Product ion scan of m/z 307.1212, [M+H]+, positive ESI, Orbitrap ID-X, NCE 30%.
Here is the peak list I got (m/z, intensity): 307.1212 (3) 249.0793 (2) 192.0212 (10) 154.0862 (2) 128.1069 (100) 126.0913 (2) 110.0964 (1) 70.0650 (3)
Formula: C16H19ClN2O2
Smiles: CC1CN(Cc2cc(-c3ccc(Cl)cc3)no2)C(C)CO1
